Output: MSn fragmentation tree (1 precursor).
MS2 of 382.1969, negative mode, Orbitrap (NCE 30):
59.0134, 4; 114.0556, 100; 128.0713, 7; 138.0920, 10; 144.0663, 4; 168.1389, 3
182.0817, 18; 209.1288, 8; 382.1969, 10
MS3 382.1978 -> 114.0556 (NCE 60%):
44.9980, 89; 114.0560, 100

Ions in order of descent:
C18H28N3O6- -(C13H20N2O4)-> C5H8NO2-
Q: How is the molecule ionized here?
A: [M-H]-
Q: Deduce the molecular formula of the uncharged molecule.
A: C18H29N3O6
Q: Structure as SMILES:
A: C(C)(CC)C(NC(=O)C1OC1C(=O)NCCC)C(=O)N1CCCC1C(=O)O
